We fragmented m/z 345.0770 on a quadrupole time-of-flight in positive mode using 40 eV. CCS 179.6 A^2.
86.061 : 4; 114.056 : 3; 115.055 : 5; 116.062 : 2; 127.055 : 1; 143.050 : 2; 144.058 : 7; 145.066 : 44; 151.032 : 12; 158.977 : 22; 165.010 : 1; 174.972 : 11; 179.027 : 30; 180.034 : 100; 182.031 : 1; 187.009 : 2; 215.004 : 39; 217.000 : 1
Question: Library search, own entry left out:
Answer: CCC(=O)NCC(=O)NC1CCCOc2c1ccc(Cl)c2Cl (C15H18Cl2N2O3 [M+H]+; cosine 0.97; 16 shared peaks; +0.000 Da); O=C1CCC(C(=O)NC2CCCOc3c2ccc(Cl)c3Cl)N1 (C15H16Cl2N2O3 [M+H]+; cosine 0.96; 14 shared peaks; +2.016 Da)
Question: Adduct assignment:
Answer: [M+H]+
Question: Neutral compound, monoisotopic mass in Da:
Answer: 344.0694
Question: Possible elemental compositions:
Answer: C7H17F4N4O3PS (+0.6 ppm), C15H18Cl2N2O3 (+0.8 ppm), C12H18ClFO8 (+6.7 ppm); 117 CHNOPSFCl formulas within 10 ppm
Question: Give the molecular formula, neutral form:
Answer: C15H18Cl2N2O3
Question: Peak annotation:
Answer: 215.004 C10H9Cl2O+, 179.027 C10H8ClO+, 145.066 C10H9O+
Question: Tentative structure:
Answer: CC(=O)NC(C)C(=O)NC1CCCOc2c1ccc(Cl)c2Cl
